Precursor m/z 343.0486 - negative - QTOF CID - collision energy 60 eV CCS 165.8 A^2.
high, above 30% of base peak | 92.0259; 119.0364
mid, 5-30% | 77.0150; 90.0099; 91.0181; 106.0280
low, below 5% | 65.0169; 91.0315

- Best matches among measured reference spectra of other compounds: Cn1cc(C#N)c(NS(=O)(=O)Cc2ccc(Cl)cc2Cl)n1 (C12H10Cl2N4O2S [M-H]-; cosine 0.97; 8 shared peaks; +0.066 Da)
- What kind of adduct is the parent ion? [M-H]-
- Calc. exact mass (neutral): 344.0555
- Which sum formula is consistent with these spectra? C13H11F3N4O2S
- Mass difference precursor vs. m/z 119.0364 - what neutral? C8H7F3O2S
- SMILES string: Cn1ncc(C#N)c1NS(=O)(=O)Cc1ccccc1C(F)(F)F
